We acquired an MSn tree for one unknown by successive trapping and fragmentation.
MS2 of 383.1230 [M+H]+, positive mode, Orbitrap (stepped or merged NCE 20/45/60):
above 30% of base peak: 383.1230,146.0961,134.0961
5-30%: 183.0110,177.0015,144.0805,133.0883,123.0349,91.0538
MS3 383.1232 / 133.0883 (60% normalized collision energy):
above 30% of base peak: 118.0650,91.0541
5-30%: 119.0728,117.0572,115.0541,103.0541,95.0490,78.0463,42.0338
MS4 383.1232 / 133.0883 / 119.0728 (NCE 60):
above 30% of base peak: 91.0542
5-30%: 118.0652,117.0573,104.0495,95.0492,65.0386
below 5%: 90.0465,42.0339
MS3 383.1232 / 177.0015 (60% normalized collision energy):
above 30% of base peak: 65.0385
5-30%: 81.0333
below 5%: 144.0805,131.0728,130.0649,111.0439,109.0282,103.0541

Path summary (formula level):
C18H21F2N2O3S+, minus C9H10F2NO3S gives C9H11N+, minus CH2 gives C8H9N+
Deduce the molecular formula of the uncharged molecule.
C18H20F2N2O3S
Write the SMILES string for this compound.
CN1CCN(S(=O)(=O)c2ccccc2OC(F)F)C(c2ccccc2)C1
